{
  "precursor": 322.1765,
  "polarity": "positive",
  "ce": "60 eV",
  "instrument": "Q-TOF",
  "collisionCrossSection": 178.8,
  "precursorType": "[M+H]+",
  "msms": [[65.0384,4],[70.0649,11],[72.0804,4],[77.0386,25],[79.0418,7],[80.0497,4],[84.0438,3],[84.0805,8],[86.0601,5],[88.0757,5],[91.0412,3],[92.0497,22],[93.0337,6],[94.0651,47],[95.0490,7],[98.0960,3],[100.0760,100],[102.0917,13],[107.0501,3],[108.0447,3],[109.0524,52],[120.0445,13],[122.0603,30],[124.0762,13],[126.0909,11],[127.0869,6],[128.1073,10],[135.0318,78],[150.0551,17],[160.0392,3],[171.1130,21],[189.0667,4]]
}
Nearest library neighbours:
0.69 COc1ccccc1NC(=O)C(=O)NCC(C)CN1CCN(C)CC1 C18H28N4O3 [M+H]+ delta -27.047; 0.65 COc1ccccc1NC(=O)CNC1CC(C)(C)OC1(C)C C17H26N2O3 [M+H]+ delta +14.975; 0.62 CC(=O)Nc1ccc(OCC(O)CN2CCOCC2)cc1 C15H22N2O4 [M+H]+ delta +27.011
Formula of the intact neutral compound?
C16H23N3O4
Please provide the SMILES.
COc1ccccc1NC(=O)C(=O)NCCCN1CCOCC1
